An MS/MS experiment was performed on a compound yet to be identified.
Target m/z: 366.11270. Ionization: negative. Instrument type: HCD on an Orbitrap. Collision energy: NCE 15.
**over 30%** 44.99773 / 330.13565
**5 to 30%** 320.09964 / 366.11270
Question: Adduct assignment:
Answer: [M+Cl]-
Question: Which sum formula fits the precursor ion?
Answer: C19H17ClN5O-
Question: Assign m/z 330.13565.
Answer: C19H16N5O-
Question: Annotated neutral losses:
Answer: ClH (hydrogen chloride) to 330.13565
Question: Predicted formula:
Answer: C19H17N5O
Question: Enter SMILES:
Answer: Cn1c(CCNC(=O)c2cccc(C#N)c2)nnc1-c1ccccc1
